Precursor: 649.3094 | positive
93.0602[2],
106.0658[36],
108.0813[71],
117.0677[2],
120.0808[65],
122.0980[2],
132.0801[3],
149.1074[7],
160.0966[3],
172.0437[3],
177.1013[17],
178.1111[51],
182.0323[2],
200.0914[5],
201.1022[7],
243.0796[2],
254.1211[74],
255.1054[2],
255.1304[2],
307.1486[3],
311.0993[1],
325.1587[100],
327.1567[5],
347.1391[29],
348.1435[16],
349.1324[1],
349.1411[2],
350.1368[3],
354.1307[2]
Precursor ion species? [2M+H]+
What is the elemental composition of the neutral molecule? C16H24N2O3S
Assigned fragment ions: 254.1211 C13H20NO2S+; 178.1111 C10H14N2O+; 120.0808 C8H10N+; 108.0813 C7H10N+; 106.0658 C7H8N+
Rings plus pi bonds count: 6
Key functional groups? amide, sulfone, secondary amine, benzene ring
Predicted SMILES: CNCC(=O)Nc1cccc(CS(=O)(=O)C2CCCCC2)c1
MS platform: Bruker timsTOF Pro 2
Collision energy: 60 eV
CCS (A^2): 249.5
